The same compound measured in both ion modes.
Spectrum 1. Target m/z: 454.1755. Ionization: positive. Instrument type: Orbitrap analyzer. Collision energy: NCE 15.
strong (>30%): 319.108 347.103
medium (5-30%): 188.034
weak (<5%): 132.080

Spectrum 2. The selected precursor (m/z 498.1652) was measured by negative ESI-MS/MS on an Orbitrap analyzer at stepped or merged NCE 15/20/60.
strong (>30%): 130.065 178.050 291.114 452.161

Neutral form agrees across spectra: 453.1682 from 454.1755 as [M+H]+; 453.1670 from 498.1652 as [M+HCOO]-.
Give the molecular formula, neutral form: C27H23N3O4. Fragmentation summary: from the [M+H]+ precursor, 347.103 C20H15N2O4+; 319.108 C19H15N2O3+; 188.034 C10H6NO3+. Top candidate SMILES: c1cc2c(cc1C(=O)N1c3ccccc3CCC1C(=O)Nc1ccccc1C)C(=O)N(C)C2=O.
